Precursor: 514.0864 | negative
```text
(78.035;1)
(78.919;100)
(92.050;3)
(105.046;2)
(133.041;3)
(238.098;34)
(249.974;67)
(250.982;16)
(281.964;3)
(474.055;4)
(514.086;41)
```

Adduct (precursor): [M-H]-. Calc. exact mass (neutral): 515.0957. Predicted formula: C26H22BrN5O2. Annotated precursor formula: C26H21BrN5O2-. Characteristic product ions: 78.919 = bromide. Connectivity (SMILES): C#CCN(Cc1cc2c(=O)nc(C)[nH]c2cc1Br)c1ccc(C(=O)NCc2cccnc2)cc1. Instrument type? Orbitrap ID-X, MSn scans merged into one pseudo-MS2. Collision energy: NCE 20/40/45/60 merged.
